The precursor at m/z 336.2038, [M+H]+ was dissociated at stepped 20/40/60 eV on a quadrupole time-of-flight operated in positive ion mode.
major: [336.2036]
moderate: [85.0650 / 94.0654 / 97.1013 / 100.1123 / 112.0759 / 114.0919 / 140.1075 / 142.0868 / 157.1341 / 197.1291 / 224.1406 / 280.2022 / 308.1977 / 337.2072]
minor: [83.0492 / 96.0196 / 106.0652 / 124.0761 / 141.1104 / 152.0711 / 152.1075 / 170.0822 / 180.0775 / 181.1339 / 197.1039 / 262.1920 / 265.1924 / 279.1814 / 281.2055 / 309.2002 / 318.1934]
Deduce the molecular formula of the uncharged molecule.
C16H25N5O3
Which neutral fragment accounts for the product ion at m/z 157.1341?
C8H9N3O2
Identity:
N-(4,4-diethyl-2-oxopyrrolidin-3-yl)-1-(oxan-4-yl)-1H-1,2,3-triazole-4-carboxamide
Compound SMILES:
CCC1(CC)CNC(=O)C1NC(=O)c1cn(C2CCOCC2)nn1
